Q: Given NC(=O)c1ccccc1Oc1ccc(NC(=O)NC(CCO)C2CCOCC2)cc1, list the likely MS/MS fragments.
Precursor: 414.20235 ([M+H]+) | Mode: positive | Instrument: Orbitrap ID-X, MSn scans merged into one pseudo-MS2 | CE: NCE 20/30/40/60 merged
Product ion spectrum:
mz | intensity | Annotation
:-: | :-: | :-:
65.03855 | 52 | C5H5+
79.05412 | 124 | C6H7+
81.06978 | 63 | C6H9+
95.08543 | 87 | C7H11+
139.05421 | 196 | C11H7+
156.08071 | 149 | C11H10N+
160.13312 | 185 | C8H18NO2+
184.07569 | 48 | C12H10NO+
212.07074 | 999 | C13H10NO2+
229.09736 | 384 | C13H13N2O2+
238.05006 | 101 | C14H8NO3+
255.07651 | 57 | C14H11N2O3+
